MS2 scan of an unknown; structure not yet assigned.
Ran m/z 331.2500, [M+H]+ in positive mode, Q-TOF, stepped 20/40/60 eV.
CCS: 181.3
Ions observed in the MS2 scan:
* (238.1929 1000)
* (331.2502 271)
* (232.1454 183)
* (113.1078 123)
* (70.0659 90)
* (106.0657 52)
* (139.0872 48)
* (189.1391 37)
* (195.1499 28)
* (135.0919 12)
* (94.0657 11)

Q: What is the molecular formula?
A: C19H30N4O
Q: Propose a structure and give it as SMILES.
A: O=C(NC1CCCCC1)NC1CCN(CCc2ccncc2)CC1
